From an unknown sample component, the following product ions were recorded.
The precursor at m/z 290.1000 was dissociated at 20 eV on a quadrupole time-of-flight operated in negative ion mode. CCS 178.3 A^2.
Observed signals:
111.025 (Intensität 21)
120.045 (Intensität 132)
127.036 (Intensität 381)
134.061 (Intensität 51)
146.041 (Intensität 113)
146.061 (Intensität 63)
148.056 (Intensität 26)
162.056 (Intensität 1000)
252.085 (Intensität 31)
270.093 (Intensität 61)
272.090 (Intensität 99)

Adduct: [M-H]-
Formula: C16H15F2NO2
Smiles: O=C(NCC(O)Cc1ccc(F)cc1F)c1ccccc1
Name: N-[3-(2,4-difluorophenyl)-2-hydroxypropyl]benzamide
